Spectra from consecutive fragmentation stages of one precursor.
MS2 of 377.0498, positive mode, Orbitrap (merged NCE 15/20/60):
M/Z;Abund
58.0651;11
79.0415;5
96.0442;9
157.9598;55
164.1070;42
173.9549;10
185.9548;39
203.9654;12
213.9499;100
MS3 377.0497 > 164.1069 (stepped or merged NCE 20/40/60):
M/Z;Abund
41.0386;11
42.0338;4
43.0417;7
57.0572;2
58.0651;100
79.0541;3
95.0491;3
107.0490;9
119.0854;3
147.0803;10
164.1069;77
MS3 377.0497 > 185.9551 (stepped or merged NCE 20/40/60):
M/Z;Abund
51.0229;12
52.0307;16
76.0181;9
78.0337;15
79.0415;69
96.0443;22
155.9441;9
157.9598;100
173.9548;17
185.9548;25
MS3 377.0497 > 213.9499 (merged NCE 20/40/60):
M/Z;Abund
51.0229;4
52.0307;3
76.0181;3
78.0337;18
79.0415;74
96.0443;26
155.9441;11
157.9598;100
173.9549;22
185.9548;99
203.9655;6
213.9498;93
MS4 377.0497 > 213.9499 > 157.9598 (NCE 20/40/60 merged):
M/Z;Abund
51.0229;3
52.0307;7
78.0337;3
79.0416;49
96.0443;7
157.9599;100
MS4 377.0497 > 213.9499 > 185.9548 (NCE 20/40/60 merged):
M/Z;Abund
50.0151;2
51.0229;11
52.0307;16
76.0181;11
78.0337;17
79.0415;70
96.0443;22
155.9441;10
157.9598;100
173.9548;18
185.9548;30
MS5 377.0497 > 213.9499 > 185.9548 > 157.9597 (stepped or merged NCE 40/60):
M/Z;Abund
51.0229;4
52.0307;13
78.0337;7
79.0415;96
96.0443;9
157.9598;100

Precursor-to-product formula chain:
C17H18BrN2O3+ -(C7H4BrNO2)-> C10H14NO+
C17H18BrN2O3+ -(C11H13NO2)-> C6H5BrNO+
C17H18BrN2O3+ -(C10H13NO)-> C7H5BrNO2+ -(C2O2)-> C5H5BrN+
C17H18BrN2O3+ -(C10H13NO)-> C7H5BrNO2+ -(CO)-> C6H5BrNO+ -(CO)-> C5H5BrN+
- Which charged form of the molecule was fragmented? [M+H]+
- Molecular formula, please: C17H17BrN2O3
- Deduced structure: CC1CN(C(=O)Cn2cc(Br)ccc2=O)Cc2ccccc2O1
